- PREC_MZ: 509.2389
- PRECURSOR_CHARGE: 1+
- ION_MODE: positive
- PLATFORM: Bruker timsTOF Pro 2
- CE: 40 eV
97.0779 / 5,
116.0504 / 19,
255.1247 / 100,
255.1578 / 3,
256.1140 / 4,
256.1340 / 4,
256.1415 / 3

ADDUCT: [2M+H]+
FORMULA: C14H14N4O
GROUPS: nitrile, benzene ring
SMILES: C1CC1Cc1nnc(NCc2ccc(C#N)cc2)o1
NAME: 4-({[5-(cyclopropylmethyl)-1,3,4-oxadiazol-2-yl]amino}methyl)benzonitrile
